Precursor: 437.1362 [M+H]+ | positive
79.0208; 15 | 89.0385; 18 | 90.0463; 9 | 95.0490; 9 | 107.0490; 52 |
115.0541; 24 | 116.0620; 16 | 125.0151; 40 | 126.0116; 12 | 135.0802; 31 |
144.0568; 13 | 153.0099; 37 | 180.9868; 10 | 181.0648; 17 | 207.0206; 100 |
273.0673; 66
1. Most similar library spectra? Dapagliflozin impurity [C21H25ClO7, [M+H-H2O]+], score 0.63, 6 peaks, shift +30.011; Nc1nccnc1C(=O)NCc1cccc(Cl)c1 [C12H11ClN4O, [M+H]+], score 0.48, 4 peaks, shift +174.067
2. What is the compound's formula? C22H25ClO7
3. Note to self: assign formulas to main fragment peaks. 273.0673 C16H14ClO2+, 207.0206 C11H8ClO2+, 135.0802 C9H11O+, 125.0151 C7H6Cl+, 107.0490 C7H7O+
4. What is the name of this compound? Ertugliflozin
5. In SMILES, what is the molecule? CCOc1ccc(Cc2cc(C34OCC(CO)(O3)C(O)C(O)C4O)ccc2Cl)cc1
6. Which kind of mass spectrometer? Orbitrap ID-X, MSn scans merged into one pseudo-MS2
7. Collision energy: stepped or merged NCE 20/30/40/60
